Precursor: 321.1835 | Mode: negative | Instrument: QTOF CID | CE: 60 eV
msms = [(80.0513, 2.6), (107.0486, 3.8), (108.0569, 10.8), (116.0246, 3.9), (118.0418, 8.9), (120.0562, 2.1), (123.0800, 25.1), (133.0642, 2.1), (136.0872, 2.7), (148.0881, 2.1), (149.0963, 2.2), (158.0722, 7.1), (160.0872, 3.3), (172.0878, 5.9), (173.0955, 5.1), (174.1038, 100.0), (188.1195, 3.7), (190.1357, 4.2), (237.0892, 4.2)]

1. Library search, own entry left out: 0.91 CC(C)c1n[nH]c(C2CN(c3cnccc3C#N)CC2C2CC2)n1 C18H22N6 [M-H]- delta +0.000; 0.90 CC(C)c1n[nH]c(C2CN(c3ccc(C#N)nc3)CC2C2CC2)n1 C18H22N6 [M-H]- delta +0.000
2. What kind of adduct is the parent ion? [M-H]-
3. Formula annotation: C18H22N6
4. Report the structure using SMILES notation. CC(C)c1n[nH]c(C2CN(c3ncccc3C#N)CC2C2CC2)n1
